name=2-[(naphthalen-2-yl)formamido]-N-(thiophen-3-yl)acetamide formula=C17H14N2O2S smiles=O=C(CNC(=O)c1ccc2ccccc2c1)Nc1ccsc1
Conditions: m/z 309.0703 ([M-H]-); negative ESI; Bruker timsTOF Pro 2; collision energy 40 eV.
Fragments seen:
(96.9995 23) (C4H3NS-)
(98.0074 100) (C4H4NS-)
(127.0550 78) (C10H7-)
(153.0123 16) (C6H5N2OS-)
(166.0661 97) (C12H8N-)
(181.0075 15) (C7H5N2O2S-)
(182.0607 33) (C12H8NO-)
(210.0559 43) (C13H8NO2-)
